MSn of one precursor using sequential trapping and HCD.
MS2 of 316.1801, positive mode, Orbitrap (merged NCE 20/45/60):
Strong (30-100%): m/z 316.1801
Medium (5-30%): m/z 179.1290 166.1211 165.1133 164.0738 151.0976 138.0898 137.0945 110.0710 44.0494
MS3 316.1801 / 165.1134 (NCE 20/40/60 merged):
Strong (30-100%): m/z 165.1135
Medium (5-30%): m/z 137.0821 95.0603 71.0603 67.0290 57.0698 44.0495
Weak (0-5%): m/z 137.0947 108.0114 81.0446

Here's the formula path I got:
C13H26N5O2S+, minus C5H13NO2S gives C8H13N4+
{"adduct": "[M+H]+", "formula": "C13H25N5O2S", "smiles": "CCCCS(=O)(=O)NCCNc1cc(NCC)nc(C)n1"}
